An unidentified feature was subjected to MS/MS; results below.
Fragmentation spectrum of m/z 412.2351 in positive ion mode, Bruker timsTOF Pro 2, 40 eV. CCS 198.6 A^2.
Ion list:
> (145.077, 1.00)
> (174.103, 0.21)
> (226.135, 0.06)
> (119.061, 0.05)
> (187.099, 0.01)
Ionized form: [M+H]+
Q: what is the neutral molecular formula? C22H29N5O3
Any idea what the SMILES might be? CCOC1(c2nc(C3CCCO3)no2)CCN(Cc2cn3cc(C)ccc3n2)CC1
